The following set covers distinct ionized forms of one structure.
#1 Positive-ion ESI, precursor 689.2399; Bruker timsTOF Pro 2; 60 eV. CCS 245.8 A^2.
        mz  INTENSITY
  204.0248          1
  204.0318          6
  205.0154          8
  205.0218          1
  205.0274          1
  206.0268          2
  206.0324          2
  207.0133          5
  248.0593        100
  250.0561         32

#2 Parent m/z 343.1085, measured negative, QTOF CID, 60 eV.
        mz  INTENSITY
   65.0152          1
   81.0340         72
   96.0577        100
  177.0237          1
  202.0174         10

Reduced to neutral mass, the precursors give 344.1163 from 689.2399 as [2M+H]+, 344.1158 from 343.1085 as [M-H]-.
Formula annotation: C16H17ClN6O
Exercise: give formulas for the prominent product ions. from the [M-H]- precursor, 202.0174 C10H5ClN3-; 96.0577 C4H6N3-
Putative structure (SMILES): CCc1nncn1CCNC(=O)c1cc(-c2ccccc2Cl)[nH]n1
